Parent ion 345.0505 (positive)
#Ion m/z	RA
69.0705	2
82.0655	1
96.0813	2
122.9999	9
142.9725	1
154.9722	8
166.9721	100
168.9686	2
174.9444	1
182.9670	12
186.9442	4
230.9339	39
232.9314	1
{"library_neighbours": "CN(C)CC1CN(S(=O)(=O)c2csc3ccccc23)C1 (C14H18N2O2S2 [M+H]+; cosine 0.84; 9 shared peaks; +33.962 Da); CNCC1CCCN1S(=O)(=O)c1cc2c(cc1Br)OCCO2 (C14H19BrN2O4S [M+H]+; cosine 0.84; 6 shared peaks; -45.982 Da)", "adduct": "[M+H]+", "formula": "C14H17ClN2O2S2", "precursor_ion": "C14H18ClN2O2S2+", "fragments": "230.9339 C8H4ClO2S2+, 186.9442 C7H4ClS2+, 166.9721 C8H4ClS+", "rdbe": "7", "smiles": "CC1CC(N)CCN1S(=O)(=O)c1cc2cc(Cl)ccc2s1", "instrument": "Bruker timsTOF Pro 2", "collision_energy": "40 eV", "ccs": "181.4"}
